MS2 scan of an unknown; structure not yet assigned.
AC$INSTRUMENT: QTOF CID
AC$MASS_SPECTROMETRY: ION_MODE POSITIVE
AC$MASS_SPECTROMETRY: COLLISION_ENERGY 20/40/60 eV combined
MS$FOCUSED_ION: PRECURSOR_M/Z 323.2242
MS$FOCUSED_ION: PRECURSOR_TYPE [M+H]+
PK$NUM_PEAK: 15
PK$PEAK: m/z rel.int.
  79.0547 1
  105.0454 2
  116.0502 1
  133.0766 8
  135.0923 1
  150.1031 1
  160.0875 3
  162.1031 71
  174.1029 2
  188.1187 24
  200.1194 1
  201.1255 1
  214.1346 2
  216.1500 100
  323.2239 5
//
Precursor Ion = C20H27N4+
Formula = C20H26N4
Rdbe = 10
Smiles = CN(c1ccccc1)C1CCN(c2ncc3c(n2)CCCC3)CC1
Name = N-methyl-N-phenyl-1-(5,6,7,8-tetrahydroquinazolin-2-yl)piperidin-4-amine
